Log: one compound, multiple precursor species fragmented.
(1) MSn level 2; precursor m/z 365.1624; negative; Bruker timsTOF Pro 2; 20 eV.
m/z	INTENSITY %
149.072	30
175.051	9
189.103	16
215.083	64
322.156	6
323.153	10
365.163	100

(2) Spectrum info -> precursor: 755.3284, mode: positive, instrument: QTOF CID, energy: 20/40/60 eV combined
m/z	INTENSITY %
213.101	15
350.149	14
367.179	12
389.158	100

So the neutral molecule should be 366.1697 from 365.1624 as [M-H]-, 366.1696 from 755.3284 as [2M+Na]+.
Q: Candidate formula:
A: C20H22N4O3
Q: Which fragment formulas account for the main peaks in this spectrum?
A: from the [M-H]- precursor, 323.153 C18H19N4O2-; 215.083 C12H11N2O2-; 189.103 C11H13N2O-; 175.051 C9H7N2O2-; 149.072 C8H9N2O-
Q: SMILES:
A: CC(=O)Nc1cccc2c1CCN(C(=O)Nc1ccc(C)c(C(N)=O)c1)C2
